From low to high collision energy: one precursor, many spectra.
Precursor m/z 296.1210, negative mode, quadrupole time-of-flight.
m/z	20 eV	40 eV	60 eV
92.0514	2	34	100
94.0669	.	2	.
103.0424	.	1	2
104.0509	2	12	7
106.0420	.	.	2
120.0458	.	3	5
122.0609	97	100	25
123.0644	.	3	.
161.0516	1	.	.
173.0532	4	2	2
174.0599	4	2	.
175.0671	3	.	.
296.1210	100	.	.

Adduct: [M-H]-
Fragments: 122.0609 C7H8NO-; 104.0509 C7H6N-
Formula: C17H16FN3O
Smiles: OCc1cccc(NCc2c[nH]nc2-c2ccc(F)cc2)c1
Name: [3-({[3-(4-fluorophenyl)-1H-pyrazol-4-yl]methyl}amino)phenyl]methanol
